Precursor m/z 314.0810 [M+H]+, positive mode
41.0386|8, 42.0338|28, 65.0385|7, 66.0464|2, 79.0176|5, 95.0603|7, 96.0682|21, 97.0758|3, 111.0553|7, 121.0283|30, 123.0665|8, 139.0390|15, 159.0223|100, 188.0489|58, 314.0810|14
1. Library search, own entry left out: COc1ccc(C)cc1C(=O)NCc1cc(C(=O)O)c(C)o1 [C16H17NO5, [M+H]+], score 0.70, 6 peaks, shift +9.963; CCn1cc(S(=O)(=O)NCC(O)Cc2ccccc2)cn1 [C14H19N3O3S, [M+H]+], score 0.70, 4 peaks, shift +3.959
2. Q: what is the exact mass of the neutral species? 313.0732
3. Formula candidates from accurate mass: C12H21ClFNOS2 (0.0 ppm), C11H13FN5O3P (-0.9 ppm), C12H15N3O5S (+1.5 ppm), C15H11F4NO2 (+3.6 ppm); 31 CHNOPSFCl formulas within 5 ppm
4. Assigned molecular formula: C12H15N3O5S
5. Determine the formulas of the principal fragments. 188.0489 C6H10N3O2S+, 159.0223 C5H7N2O2S+, 139.0390 C7H7O3+, 121.0283 C7H5O2+, 96.0682 C5H8N2+, 95.0603 C5H7N2+, 79.0176 C5H3O+, 65.0385 C5H5+
6. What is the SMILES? Cc1n[nH]c(C)c1S(=O)(=O)NCc1cc(C(=O)O)c(C)o1
7. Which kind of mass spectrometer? Orbitrap ID-X, MSn scans merged into one pseudo-MS2
8. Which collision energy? merged NCE 15/20/40/60
